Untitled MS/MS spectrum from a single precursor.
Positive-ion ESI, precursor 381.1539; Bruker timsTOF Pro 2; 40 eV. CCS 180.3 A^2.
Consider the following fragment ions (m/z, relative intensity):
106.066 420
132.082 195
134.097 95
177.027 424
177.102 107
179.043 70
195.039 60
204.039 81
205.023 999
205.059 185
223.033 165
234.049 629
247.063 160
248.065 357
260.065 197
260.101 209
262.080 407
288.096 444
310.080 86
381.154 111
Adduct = [M+H]+
Neutral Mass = 380.1460
Fragments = 288.096 C12H13F3N3O2+, 234.049 C8H7F3N3O2+, 205.023 C7H4F3N2O2+, 177.027 C6H4F3N2O+, 106.066 C7H8N+
Formula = C18H19F3N4O2
Rdbe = 10
Smiles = O=C(c1ccc(OCC(F)(F)F)nn1)N1CCCN(c2ccccc2)CC1
